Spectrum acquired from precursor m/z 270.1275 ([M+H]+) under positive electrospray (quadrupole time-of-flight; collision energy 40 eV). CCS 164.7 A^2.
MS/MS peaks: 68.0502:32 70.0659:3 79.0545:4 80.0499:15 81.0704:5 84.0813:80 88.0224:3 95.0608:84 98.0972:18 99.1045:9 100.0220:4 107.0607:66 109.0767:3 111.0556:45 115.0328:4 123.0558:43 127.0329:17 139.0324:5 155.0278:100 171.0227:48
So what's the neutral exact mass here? 269.1198. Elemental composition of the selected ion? C12H20N3O2S+. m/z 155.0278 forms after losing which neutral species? C6H13NO. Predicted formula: C12H19N3O2S. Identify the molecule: N-[1-(propan-2-yl)cyclopropyl]-5H,6H,7H-pyrrolo[1,2-a]imidazole-3-sulfonamide. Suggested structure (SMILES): C1(NS(=O)(=O)c2cnc3n2CCC3)(C(C)C)CC1.
